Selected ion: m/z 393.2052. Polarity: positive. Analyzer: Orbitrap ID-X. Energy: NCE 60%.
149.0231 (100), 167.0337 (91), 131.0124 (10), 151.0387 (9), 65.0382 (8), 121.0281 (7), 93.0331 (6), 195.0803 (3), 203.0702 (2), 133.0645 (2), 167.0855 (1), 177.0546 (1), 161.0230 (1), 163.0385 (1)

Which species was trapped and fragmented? [M+H]+
Formulas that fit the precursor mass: C15H26F2N6O4 (-1.1 ppm), C25H28O4 (-2.1 ppm), C19H33ClO6 (+3.5 ppm); 42 CHNOPSFCl formulas within 5 ppm
What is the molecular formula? C25H28O4
Which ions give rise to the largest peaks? 151.0387 C8H7O3+, 149.0231 C8H5O3+, 131.0124 C8H3O2+, 121.0281 C7H5O2+, 65.0382 C5H5+
Double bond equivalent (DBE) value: 12
Which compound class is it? Phenylpropanoids and polyketides / Flavonoids
Metabolite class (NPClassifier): Shikimates and Phenylpropanoids / Flavonoids
What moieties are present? ketone; phenol; benzene ring; prenyl
Enter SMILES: c1(CC=C(C)C)c(O)ccc2c1OC(c1ccc(O)c(CC=C(C)C)c1)CC2=O
What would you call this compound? Glabrol
Which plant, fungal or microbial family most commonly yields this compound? Fabaceae
